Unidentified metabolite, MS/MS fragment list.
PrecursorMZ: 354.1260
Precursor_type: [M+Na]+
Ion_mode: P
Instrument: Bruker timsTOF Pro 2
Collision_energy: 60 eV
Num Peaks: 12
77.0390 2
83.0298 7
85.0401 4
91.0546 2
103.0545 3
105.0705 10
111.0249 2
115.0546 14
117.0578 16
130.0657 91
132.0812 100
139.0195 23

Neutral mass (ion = [M+Na]+): 354.1260 - 22.9892 = 331.1368 Da.
Taking C14H22FN3O3S from the 52 candidates at 10 ppm (+0.6 ppm error, RDBE 5).
Observed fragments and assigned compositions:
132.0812 C9H10N+, loss of C5H12FN2NaO3S
117.0578 C8H7N+, loss of C6H15FN2NaO3S
115.0546 C9H7+, loss of C5H15FN3NaO3S
103.0545 C8H7+, loss of C6H15FN3NaO3S
Bond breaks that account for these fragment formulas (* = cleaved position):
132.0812 *c1cccc(C(*)N(C)C)c1
Conclusion: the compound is CN(C)C(CNS(=O)(=O)N1CCOCC1)c1cccc(F)c1, formula C14H22FN3O3S.
